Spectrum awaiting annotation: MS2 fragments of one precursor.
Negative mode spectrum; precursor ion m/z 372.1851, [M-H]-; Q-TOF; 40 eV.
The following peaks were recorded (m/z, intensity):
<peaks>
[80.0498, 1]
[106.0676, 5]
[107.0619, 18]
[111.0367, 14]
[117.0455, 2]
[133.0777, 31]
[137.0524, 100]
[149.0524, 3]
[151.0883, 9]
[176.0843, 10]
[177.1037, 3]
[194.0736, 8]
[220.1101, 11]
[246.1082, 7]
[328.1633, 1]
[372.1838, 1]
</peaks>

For [M-H]- the neutral molecule weighs 372.1851 + 1.0073 = 373.1924.
formula_candidates=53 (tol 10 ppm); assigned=C19H24FN5O2; error=+2.6 ppm; rdbe=10
Working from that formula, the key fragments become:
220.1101 C11H14N3O2-, loss of C8H9FN2
194.0736 C9H9FN3O-, loss of C10H14N2O
177.1037 C10H13N2O-, loss of C9H10FN3O
137.0524 C7H6FN2-, loss of C12H17N3O2
111.0367 C5H4FN2-, loss of C14H19N3O2
107.0619 C6H7N2-, loss of C13H16FN3O2
Formula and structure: C19H24FN5O2; CC1Cc2c(C(=O)N3CCCN(c4cncc(F)c4)CC3)n[nH]c2C(C)O1
